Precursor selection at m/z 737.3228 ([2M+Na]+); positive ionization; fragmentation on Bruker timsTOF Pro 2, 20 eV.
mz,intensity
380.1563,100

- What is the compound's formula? C17H22F3N3O2
